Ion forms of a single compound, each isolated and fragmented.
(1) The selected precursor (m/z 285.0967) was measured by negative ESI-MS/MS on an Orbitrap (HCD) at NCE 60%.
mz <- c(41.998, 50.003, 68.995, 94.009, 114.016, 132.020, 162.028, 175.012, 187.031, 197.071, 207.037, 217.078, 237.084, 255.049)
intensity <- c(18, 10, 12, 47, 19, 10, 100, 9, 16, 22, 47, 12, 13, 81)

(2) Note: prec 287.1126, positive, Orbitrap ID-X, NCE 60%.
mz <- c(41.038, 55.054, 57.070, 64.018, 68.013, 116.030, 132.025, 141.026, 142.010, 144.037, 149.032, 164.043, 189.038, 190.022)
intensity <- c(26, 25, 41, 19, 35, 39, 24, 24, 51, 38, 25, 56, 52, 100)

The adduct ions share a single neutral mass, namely 286.1040 from 285.0967 as [M-H]-, 286.1053 from 287.1126 as [M+H]+.
Molecular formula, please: C12H13F3N4O
Which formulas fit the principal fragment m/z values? from the [M-H]- precursor, 255.049 C10H6F3N4O-; 162.028 C5H3F3N3-; 114.016 C5H2F2N-; 68.995 CF3-; 41.998 CNO-
SMILES: CCC(C)C1=NN(c2ccc(C(F)(F)F)nn2)C(=O)C1
